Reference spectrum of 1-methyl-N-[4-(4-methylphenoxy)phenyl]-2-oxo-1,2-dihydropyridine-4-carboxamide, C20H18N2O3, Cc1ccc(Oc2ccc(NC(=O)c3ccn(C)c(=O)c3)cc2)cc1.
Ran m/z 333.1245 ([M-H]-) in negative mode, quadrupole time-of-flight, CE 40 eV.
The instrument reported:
# strong (above 30% of base peak)
134.025, 108.045, 80.050
# medium (5-30%)
333.125, 242.070, 224.071
Ion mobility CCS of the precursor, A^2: 204.9
